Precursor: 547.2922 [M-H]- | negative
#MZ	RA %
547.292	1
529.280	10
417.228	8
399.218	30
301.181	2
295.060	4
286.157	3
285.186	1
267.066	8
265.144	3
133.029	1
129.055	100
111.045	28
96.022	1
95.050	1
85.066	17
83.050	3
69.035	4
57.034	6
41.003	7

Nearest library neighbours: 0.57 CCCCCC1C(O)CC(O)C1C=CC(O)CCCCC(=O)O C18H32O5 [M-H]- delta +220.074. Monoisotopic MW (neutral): 548.2985. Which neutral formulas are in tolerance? C23H41F5N4O5 (-0.4 ppm), C20H45FN6O8S (-1.6 ppm), C30H44O9 (+1.7 ppm), C31H43ClF2N2O2 (+2.5 ppm); 133 CHNOPSFCl formulas within 5 ppm. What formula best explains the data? C30H44O9. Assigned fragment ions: 529.280 C30H41O8-, 399.218 C24H31O5-, 129.055 C6H9O3-, 111.045 C6H7O2-, 85.066 C5H9O-. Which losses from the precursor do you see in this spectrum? H2O (water) to 529.280. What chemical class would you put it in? Prenol lipids. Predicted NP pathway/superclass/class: Terpenoids / Triterpenoids. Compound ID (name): 20-Hydroxylganoderic acid G. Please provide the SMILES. CC(CC(=O)CC(C)(O)C1CC(=O)C2(C)C3=C(C(=O)C(O)C12C)C1(C)CCC(O)C(C)(C)C1CC3O)C(=O)O. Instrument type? Orbitrap ID-X, MSn scans merged into one pseudo-MS2. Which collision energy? stepped or merged NCE 15/20/30/40/60.
